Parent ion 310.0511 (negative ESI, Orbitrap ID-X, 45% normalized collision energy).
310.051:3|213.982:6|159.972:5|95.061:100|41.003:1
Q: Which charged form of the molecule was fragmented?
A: [M-H]-
Q: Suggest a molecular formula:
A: C14H15Cl2N3O
Q: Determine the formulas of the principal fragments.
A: 213.982 C9H6Cl2NO-, 95.061 C5H7N2-
Q: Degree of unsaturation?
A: 8
Q: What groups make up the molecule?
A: amide; benzene ring; pyrazole; aryl chloride
Q: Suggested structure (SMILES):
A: Cc1cc(C)n(CCC(=O)Nc2cc(Cl)cc(Cl)c2)n1
Q: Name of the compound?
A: N-(3,5-dichlorophenyl)-3-(3,5-dimethyl-1H-pyrazol-1-yl)propanamide
